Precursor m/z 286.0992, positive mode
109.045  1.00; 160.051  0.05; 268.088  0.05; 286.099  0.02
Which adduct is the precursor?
[M+H]+
Neutral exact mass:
285.0914
Give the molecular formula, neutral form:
C15H12FN3O2
Exercise: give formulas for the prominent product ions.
268.088 C15H11FN3O+, 160.051 C8H6N3O+, 109.045 C7H6F+
What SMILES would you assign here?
O=C(O)c1n[nH]c2ccc(NCc3ccc(F)cc3)cc12
Instrument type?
Bruker timsTOF Pro 2
CE:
20 eV
Collision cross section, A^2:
162.9
